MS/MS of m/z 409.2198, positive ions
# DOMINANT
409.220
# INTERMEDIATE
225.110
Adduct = [M+Na]+
Formula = C20H34O7
Fragments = 225.110 C10H18NaO4+
Groups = carboxylic acid, ester, alcohol
Smiles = CC(O)CC1CCC(C(C)C(=O)OC(C)CC2CCC(C(C)C(=O)O)O2)O1
Instrument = Orbitrap ID-X
Collision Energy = NCE 20
